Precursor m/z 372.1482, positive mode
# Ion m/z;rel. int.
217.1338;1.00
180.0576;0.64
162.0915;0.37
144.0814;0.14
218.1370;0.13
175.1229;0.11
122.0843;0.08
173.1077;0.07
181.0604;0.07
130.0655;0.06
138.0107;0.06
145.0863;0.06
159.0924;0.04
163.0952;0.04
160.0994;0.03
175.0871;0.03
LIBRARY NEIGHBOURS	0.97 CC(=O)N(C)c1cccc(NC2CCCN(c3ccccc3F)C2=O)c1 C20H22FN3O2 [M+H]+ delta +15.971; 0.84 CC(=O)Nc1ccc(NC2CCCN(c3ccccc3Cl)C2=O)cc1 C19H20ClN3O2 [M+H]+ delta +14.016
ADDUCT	[M+H]+
FORMULA	C20H22ClN3O2
FRAGMENTS	217.1338 C13H17N2O+; 180.0576 C10H11ClN+; 175.1229 C11H15N2+; 173.1077 C11H13N2+; 162.0915 C10H12NO+; 144.0814 C10H10N+; 130.0655 C9H8N+; 122.0843 C7H10N2+
SMILES	CC(=O)N(C)c1cccc(NC2CCCN(c3ccccc3Cl)C2=O)c1
INSTRUMENT	Bruker timsTOF Pro 2
COLLISION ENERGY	40 eV
CCS	183.6
